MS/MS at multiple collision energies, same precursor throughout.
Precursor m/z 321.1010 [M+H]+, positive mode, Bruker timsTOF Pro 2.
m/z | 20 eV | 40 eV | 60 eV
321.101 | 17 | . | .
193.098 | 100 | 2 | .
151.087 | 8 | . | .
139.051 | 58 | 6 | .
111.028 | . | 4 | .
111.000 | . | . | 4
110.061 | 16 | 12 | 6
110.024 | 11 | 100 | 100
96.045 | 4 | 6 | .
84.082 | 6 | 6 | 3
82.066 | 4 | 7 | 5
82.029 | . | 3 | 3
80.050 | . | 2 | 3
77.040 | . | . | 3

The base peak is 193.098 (C10H13N2O2+) when the collision energy is low and 110.024 (C5H4NO2+) when it is high.
Write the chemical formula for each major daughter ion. 193.098 C10H13N2O2+, 139.051 C6H7N2O2+, 110.061 C6H8NO+, 110.024 C5H4NO2+. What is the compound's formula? C16H17ClN2O3. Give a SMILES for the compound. Cc1cc(C(=O)N2CCC(Oc3ccccc3Cl)CC2)no1.
